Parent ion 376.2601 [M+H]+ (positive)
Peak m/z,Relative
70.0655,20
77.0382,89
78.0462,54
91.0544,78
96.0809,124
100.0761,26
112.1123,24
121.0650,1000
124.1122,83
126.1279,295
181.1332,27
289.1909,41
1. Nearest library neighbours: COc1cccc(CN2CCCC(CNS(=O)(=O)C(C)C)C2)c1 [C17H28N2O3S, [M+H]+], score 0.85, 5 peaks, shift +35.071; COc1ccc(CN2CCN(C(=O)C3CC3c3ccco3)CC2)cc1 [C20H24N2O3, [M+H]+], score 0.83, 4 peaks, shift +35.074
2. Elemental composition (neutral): C21H33N3O3
3. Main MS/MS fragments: 289.1909 C17H25N2O2+, 126.1279 C8H16N+, 124.1122 C8H14N+, 121.0650 C8H9O+, 96.0809 C6H10N+, 91.0544 C7H7+, 78.0462 C6H6+, 77.0382 C6H5+
4. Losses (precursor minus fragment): C4H9NO (morpholine) to 289.1909
5. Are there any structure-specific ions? 121.0650 = methoxybenzyl; 100.0761 = methylene-morpholinium; 91.0544 = benzyl/tropylium; 77.0382 = phenyl
6. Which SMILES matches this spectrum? COc1ccc(CNC(=O)CN2CCC(CCN3CCOCC3)CC2)cc1
7. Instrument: Bruker timsTOF Pro 2
8. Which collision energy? 60 eV
9. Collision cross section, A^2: 192.9
